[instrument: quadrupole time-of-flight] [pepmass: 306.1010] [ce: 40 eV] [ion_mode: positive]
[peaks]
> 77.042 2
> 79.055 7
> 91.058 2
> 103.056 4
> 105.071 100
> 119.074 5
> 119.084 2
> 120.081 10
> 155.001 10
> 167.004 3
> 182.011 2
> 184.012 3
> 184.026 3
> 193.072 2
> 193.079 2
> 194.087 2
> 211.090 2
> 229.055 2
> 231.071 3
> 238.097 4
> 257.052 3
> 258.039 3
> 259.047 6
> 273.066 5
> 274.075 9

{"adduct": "[M+H]+", "neutral_mass": "305.0931", "precursor_ion": "C15H17ClN3O2+", "fragments": "274.075 C14H13ClN3O+, 167.004 C7H4ClN2O+, 155.001 C6H4ClN2O+, 120.081 C8H10N+, 119.074 C8H9N+, 105.071 C8H9+, 103.056 C8H7+, 79.055 C6H7+", "neutral_losses": "CH4O (methanol) to 274.075", "formula": "C15H16ClN3O2", "rdbe": "9", "groups": "amide; methoxy; aniline nitrogen; benzene ring; pyridine; aryl chloride", "smiles": "COCc1cccc(CNc2ncc(C(N)=O)cc2Cl)c1", "name": "5-chloro-6-({[3-(methoxymethyl)phenyl]methyl}amino)pyridine-3-carboxamide"}
